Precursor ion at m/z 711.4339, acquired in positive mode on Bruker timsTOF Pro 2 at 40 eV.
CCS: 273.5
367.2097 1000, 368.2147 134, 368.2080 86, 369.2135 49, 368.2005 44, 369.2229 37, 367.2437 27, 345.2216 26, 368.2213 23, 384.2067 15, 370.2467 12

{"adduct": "[2M+Na]+", "neutral_mass": "344.2212", "formula": "C19H28N4O2", "precursor_ion": "C38H56N8NaO4+", "rdbe": "8"}
